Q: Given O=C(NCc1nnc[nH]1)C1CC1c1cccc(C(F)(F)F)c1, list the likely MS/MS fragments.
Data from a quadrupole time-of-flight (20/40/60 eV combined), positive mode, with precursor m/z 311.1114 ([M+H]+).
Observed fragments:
high (>30%) | 311.1122, 213.0529, 195.0425, 193.0468, 165.0516, 144.0576, 99.0668
mid (5-30%) | 145.0487
